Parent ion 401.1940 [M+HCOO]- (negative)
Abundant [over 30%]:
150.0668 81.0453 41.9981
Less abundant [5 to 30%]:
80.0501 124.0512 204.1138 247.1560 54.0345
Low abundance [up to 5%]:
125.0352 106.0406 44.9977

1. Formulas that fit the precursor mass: C14H29FN2O7 (-0.2 ppm), C18H24N6O2 (-0.8 ppm), C13H25ClN10 (+1.6 ppm), C23H26F2O (+1.8 ppm), C11H29FN8S2 (+4.9 ppm); 25 CHNOPSFCl formulas within 5 ppm
2. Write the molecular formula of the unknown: C18H24N6O2
3. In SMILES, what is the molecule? Cc1cn[nH]c1C(=O)N1CCN(C(=O)c2[nH]ncc2C)C2CCCCC21
4. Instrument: Orbitrap ID-X
5. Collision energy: NCE 60%
